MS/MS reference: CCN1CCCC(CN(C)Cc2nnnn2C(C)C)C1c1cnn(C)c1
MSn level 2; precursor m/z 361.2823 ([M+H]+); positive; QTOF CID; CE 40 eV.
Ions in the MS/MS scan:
strong (>30%): 95.061 97.077 168.125
medium (5-30%): 99.067 124.113 135.093 178.134 192.149 206.166
weak (<5%): 72.080 98.097 108.081 110.097 149.109 161.108
